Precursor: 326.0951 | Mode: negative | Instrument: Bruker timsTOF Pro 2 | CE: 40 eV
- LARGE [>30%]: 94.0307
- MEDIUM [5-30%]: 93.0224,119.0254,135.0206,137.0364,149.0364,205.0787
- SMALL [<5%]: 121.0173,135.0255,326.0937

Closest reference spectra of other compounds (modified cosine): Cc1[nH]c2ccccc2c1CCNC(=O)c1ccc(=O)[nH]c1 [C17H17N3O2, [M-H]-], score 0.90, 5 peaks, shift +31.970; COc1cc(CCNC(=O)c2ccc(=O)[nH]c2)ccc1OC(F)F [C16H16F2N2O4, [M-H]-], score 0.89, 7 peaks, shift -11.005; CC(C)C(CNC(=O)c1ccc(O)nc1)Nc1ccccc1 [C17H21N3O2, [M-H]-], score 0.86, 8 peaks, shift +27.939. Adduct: [M-H]-. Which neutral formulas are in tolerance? C17H14FN3O3 (+1.4 ppm), C14H15F2N3O4 (-2.1 ppm), C17H17N3O2S (-5.4 ppm); 58 CHNOPSFCl formulas within 10 ppm. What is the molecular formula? C17H14FN3O3. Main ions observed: 205.0787 C11H10FN2O-; 135.0206 C6H3N2O2-; 121.0173 C6H3NO2-; 119.0254 C6H3N2O-; 93.0224 C5H3NO-. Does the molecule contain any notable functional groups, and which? amide, benzene ring, pyridine, aryl fluoride. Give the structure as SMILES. O=C(NCCc1coc(-c2ccc(F)cc2)n1)c1ccc(O)nc1.
